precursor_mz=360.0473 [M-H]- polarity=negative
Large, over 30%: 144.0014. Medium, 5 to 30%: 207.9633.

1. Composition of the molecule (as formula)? C15H17ClFNO4S
2. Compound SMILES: CCOC(=O)C1=CCCCC1S(=O)(=O)Nc1ccc(F)cc1Cl
3. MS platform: Orbitrap ID-X
4. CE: NCE 20%
